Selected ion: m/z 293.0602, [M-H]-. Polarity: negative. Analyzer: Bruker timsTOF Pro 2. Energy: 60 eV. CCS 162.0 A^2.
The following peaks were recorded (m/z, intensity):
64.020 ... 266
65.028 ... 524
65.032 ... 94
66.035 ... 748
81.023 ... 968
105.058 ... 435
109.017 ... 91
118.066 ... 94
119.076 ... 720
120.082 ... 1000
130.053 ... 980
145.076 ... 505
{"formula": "C13H14N2O4S", "name": "4-[(3-ethylphenyl)sulfamoyl]-1H-pyrrole-2-carboxylic acid", "smiles": "CCc1cccc(NS(=O)(=O)c2c[nH]c(C(=O)O)c2)c1"}
